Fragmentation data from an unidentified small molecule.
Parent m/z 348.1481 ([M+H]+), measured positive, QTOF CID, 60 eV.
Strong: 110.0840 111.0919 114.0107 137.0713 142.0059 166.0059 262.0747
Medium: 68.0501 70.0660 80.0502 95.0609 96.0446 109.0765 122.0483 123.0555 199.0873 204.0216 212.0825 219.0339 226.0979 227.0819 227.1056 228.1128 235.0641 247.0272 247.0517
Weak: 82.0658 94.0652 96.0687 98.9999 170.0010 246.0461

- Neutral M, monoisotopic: 347.1401
- Which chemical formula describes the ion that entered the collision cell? C18H23ClN3O2+
- List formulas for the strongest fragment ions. 262.0747 C13H13ClN3O+; 166.0059 C8H5ClNO+; 142.0059 C6H5ClNO+; 137.0713 C7H9N2O+; 114.0107 C5H5ClN+; 111.0919 C6H11N2+; 110.0840 C6H10N2+; 109.0765 C6H9N2+
- Note: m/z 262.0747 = C13H13ClN3O+
- Identify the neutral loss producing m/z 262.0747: C5H10O
- Predicted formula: C18H22ClN3O2
- What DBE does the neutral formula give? 9
- Please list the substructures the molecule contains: amide; benzene ring; pyrazole; aryl chloride
- Output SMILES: O=C(Nc1cc(Cl)ccc1OC1CCCC1)c1c(C)nn(C)c1C
